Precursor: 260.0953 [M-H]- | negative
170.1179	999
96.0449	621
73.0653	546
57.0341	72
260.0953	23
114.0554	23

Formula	C11H19NO4S
Smiles	O=C(OC(C)(C)C)N1CSC(C)(C)C1C(=O)O
Instrument	Orbitrap ID-X
Collision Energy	NCE 30%
